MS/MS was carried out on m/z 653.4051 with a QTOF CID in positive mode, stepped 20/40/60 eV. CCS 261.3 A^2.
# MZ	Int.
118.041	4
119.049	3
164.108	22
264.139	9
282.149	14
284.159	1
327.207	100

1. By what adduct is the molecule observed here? [2M+H]+
2. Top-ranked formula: C20H26N2O2
3. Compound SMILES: CN(C)Cc1ccc(C(=O)Nc2cc(C(C)(C)C)ccc2O)cc1
